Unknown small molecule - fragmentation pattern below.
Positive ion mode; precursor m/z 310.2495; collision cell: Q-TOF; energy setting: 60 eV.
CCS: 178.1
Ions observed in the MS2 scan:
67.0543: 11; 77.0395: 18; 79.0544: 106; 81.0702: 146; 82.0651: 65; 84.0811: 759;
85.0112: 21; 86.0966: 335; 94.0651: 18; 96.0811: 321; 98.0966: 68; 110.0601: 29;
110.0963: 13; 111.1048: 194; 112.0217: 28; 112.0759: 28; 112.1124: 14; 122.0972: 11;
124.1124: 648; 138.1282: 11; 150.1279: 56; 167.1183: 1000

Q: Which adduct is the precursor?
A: [M+H]+
Q: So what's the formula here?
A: C17H31N3O2
Q: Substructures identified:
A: alcohol, tertiary amine, urea, piperidine
Q: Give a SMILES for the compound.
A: O=C(NC1CCC(O)CC1)N1CCC(N2CCCCC2)CC1
